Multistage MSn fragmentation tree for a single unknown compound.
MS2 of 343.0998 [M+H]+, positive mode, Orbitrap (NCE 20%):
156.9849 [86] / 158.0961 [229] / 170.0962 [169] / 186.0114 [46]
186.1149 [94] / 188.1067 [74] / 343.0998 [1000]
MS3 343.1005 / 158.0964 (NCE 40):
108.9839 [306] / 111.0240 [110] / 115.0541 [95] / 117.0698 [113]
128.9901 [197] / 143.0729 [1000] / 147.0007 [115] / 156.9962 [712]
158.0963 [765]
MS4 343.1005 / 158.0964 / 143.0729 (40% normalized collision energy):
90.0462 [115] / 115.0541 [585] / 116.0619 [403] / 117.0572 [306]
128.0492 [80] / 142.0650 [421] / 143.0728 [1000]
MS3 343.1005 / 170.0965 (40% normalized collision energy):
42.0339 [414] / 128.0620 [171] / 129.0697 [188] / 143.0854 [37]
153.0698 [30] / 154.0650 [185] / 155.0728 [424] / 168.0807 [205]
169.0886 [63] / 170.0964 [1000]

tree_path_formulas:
C19H17ClFN2O+, minus C8H5ClFNO gives C11H12N+, minus CH3 gives C10H9N+
C19H17ClFN2O+, minus C7H5ClFNO gives C12H12N+
- What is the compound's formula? C19H16ClFN2O
- Give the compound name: (2-CHLORO-5-FLUOROPHENYL)(1-METHYL-1,3,4,6-TETRAHYDRO-5H-AZEPINO[5,4,3-CD]INDOL-5-YL)METHANONE
- Structure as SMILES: Cn1cc2c3c(cccc31)CN(C(=O)c1cc(F)ccc1Cl)CC2
